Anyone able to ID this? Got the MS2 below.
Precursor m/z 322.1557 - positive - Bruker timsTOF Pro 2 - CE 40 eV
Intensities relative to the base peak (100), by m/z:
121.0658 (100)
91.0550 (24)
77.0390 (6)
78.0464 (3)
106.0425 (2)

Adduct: [M+H]+
Formula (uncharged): C19H19N3O2
Any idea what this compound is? 3-{[(3-methoxyphenyl)methyl]amino}-1-(3-methylphenyl)-1,2-dihydropyrazin-2-one
Compound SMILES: COc1cccc(CNc2nccn(-c3cccc(C)c3)c2=O)c1
